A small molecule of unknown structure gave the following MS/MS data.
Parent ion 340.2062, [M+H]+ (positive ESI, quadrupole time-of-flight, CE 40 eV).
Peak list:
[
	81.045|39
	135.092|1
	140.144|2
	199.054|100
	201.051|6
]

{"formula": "C17H29N3O2S", "smiles": "C1CCC(CC(C)(C)C)N1Cc1cnn(C2CCS(=O)(=O)C2)c1"}
